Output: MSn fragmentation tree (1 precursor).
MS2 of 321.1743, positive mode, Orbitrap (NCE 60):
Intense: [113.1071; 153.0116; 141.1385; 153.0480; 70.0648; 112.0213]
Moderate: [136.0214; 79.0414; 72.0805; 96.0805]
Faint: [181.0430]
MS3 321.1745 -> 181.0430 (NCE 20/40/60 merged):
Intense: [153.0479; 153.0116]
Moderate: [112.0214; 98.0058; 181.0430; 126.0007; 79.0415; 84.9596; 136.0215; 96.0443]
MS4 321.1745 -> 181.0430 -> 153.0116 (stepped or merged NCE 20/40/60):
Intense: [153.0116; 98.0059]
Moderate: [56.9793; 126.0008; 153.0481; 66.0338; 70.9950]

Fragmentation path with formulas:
C16H25N4OS+ -(C8H16N2)-> C8H9N2OS+ -(C2H4)-> C6H5N2OS+
adduct	[M+H]+
formula	C16H24N4OS
smiles	C1CCN(C2CCN(C(=O)c3c(C)nsc3NC3CC3)C2)C1
